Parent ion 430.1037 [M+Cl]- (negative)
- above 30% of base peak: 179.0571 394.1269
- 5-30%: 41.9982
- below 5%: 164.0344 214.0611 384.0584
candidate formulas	C18H17N7O4 (+0.2 ppm), C13H20F3N7O2S (-2.1 ppm), C12H23Cl2N9O2 (-2.2 ppm); 66 CHNOPSFCl formulas within 5 ppm
formula	C18H17N7O4
fragments	394.1269 C18H16N7O4-; 179.0571 C7H7N4O2-; 41.9982 CNO-
rdbe	14
groups	amide, imide, urea, benzene ring, imidazole
smiles	Cn1ccnc1C1(CNC(=O)c2ccc(-n3cc[nH]c3=O)cc2)NC(=O)NC1=O
instrument	Orbitrap ID-X, MSn scans merged into one pseudo-MS2
collision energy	stepped or merged NCE 15/20/40/60
